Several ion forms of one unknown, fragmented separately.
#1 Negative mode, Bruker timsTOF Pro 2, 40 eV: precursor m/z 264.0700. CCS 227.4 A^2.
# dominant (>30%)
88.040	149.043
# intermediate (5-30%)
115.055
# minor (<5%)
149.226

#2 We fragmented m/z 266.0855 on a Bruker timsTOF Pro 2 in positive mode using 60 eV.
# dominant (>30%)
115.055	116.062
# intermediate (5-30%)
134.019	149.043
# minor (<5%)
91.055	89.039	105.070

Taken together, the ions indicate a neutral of 265.0773 from 264.0700 as [M-H]-; 265.0782 from 266.0855 as [M+H]+.
Question: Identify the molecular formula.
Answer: C13H15NO3S
Question: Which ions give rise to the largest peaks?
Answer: from the [M+H]+ precursor, 149.043 C9H9S+, 134.019 C8H6S+, 116.062 C9H8+, 115.055 C9H7+, 91.055 C7H7+
Question: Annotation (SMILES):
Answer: O=C(O)CCNC(=O)C1SCCc2ccccc21
Question: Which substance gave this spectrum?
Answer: 3-[(3,4-dihydro-1H-2-benzothiopyran-1-yl)formamido]propanoic acid
